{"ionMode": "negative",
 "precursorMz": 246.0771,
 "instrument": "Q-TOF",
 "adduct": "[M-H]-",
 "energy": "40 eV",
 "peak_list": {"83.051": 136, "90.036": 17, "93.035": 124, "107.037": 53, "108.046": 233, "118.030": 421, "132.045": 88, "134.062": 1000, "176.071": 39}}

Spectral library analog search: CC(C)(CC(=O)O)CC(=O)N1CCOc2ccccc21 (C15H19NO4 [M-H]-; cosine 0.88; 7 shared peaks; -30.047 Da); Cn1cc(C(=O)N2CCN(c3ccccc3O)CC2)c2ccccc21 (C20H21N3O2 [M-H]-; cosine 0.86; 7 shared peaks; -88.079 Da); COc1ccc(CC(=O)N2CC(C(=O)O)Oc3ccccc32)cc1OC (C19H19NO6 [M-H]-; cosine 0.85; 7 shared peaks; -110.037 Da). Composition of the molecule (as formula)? C13H13NO4. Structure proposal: C(=O)(O)C1CN(C(=O)C2CC2)c2ccccc2O1.
